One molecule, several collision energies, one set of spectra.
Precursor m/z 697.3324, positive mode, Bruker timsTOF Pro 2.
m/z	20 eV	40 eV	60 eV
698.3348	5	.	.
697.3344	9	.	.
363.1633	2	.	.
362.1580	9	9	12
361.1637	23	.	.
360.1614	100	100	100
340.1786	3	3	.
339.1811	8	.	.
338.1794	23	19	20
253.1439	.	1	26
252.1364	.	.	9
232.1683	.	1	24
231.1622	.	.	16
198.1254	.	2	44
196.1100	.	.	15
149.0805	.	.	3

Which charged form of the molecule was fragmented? [2M+Na]+
Chemical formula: C18H27NO3S
Structure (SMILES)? O=S(=O)(C(C)C)C(C)C(=O)N1CCCC(c2ccccc2)CC1
